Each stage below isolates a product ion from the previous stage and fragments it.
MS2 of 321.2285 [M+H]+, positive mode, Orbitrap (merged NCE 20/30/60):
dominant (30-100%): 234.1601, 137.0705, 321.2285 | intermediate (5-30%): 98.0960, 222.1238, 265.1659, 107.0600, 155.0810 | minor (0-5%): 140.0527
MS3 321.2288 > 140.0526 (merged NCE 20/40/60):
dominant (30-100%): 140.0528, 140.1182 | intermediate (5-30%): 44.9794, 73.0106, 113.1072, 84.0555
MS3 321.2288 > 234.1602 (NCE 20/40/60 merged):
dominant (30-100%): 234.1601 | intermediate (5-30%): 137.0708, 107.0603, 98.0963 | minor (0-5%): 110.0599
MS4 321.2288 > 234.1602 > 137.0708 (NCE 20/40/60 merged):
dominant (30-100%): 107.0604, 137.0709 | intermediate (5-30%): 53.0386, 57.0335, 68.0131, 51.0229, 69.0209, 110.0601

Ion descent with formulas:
C17H29N4O2+ -(C4H9NO)-> C13H20N3O+ -(C6H11N)-> C7H9N2O+
formula: C17H28N4O2
smiles: C1CCN(Cc2n[nH]c3c2COCC3)C(CN2CCOCC2)C1
name: 4-{[1-({1H,4H,6H,7H-pyrano[4,3-c]pyrazol-3-yl}methyl)piperidin-2-yl]methyl}morpholine
